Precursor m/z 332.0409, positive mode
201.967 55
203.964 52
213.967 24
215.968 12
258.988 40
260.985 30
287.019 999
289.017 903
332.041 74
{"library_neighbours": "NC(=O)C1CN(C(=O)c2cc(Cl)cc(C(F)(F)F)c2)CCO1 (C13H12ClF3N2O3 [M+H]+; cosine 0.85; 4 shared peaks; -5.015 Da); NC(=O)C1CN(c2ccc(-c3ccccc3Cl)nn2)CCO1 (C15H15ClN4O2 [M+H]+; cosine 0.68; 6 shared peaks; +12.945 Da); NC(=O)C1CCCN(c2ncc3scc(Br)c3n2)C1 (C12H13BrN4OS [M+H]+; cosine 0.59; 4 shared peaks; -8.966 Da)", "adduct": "[M+H]+", "formula": "C12H15BrFN3O2", "fragments": "287.019 C11H13BrFN2O+, 258.988 C9H9BrFN2O+, 201.967 C7H6BrFN+", "name": "2-(4-bromo-2-fluorophenyl)-2-{[(dimethylcarbamoyl)methyl]amino}acetamide", "smiles": "CN(C)C(=O)CNC(C(N)=O)c1ccc(Br)cc1F", "instrument": "Bruker timsTOF Pro 2", "collision_energy": "20 eV", "ccs": "166.5"}
